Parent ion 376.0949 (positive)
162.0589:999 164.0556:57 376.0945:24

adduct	[M+H]+
formula	C15H16F3N3O3S
precursor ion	C15H17F3N3O3S+
smiles	FC(F)(F)c1ccc(-c2noc(CN(C)C3CCS(=O)(=O)C3)n2)cc1
instrument	Bruker timsTOF Pro 2
collision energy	stepped 20/40/60 eV
ccs	187.4
